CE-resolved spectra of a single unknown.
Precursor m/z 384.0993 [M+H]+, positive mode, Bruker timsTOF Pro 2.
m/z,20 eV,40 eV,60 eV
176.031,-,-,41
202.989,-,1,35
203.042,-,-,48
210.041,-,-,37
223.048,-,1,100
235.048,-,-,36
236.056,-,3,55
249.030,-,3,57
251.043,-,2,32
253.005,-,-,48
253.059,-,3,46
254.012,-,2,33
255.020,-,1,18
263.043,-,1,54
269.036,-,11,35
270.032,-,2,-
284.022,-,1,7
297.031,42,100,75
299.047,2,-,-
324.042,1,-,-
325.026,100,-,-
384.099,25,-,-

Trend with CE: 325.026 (C14H8F3N2O2S+) dominant early, 223.048 (C11H6F3N2+) dominant late.
Fragments	325.026 C14H8F3N2O2S+; 297.031 C13H8F3N2OS+; 269.036 C12H8F3N2S+; 255.020 C11H6F3N2S+; 254.012 C11H5F3N2S+; 253.059 C12H8F3N2O+; 253.005 C11H4F3N2S+; 251.043 C12H6F3N2O+
Formula	C17H16F3N3O2S
Name	2-{[3-cyano-6-(5-methylfuran-2-yl)-4-(trifluoromethyl)pyridin-2-yl]sulfanyl}-N-propylacetamide
Smiles	CCCNC(=O)CSc1nc(-c2ccc(C)o2)cc(C(F)(F)F)c1C#N
